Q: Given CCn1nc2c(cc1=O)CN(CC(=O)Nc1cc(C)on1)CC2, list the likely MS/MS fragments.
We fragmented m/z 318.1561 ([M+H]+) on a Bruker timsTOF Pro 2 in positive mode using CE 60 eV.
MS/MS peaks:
(80.0499,252) <C5H6N+>|(95.0607,138) <C5H7N2+>|(107.0608,303) <C6H7N2+>|(109.0768,223) <C6H9N2+>|(122.0719,764) <C6H8N3+>|(135.0921,197) <C8H11N2+>|(137.1080,179) <C8H13N2+>|(150.0668,1000) <C7H8N3O+>|(163.0873,158) <C9H11N2O+>|(164.0830,360) <C8H10N3O+>|(192.1139,304) <C10H14N3O+>
Ion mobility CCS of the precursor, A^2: 180.6
